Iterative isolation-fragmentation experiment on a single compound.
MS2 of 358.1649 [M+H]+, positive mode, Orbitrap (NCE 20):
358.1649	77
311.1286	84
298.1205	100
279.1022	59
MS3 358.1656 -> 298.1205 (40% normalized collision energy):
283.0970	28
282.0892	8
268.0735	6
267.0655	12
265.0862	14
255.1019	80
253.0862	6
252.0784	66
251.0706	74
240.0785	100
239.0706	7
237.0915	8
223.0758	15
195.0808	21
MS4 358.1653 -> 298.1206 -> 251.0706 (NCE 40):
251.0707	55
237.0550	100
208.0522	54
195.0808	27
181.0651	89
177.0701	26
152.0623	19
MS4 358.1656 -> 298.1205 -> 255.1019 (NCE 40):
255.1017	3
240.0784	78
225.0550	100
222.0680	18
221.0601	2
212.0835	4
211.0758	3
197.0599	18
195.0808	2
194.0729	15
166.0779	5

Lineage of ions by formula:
C20H24NO5+ -(C2H6NO)-> C18H18O4+ -(C2H7O)-> C16H11O3+
C20H24NO5+ -(C2H6NO)-> C18H18O4+ -(C2H3O)-> C16H15O3+
Formula: C20H23NO5
Class: Alkaloids and derivatives > Aporphines
Name: Rogersine beta-N-oxide
Smiles: COc1cc2c(cc1O)CC1c3c(cc(OC)c(OC)c3-2)CC[N+]1(C)[O-]
